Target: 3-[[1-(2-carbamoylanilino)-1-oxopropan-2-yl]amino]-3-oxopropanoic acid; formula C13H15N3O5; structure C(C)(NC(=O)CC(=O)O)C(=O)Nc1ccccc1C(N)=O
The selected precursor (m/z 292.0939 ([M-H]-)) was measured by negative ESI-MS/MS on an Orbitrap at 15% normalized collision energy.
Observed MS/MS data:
135.0565 <3%> [C7H7N2O-] 188.0827 <9%> [C10H10N3O-] 206.0930 <3%> [C10H12N3O2-] 230.0929 <100%> [C12H12N3O2-] 248.1032 <27%> [C12H14N3O3-]
